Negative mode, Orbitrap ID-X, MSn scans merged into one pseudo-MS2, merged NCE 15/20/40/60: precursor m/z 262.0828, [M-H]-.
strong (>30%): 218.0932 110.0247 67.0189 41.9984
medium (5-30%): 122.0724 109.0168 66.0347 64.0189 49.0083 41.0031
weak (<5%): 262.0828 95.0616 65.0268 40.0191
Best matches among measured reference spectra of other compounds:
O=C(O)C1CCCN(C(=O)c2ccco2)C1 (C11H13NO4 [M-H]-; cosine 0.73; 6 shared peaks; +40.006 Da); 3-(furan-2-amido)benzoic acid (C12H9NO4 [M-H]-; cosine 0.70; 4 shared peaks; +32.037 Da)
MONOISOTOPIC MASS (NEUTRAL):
263.0906
Which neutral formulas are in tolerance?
C7H14ClN7O2 (+1.2 ppm), C12H13N3O4 (-2.0 ppm), C12H19ClFNS (-3.8 ppm); 9 CHNOPSFCl formulas within 5 ppm
From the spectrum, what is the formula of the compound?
C12H13N3O4
Formula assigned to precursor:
C12H12N3O4-
Write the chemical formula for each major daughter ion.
218.0932 C11H12N3O2-; 110.0247 C5H4NO2-; 41.9984 CNO-
What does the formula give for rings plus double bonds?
8
2D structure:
Cc1c(CNC(=O)c2ccc(C(=O)O)o2)cnn1C
